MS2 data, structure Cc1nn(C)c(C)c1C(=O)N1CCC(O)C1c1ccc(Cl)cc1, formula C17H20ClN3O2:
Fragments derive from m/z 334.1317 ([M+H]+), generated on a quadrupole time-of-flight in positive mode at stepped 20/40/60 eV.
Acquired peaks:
intense [30-100%]: 125.016 [C7H6Cl+]; 137.071 [C7H9N2O+]; 334.133 [C17H21ClN3O2+]
moderate [5-30%]: 111.092 [C6H11N2+]
faint [0-5%]: 224.048 [C11H11ClNO2+]
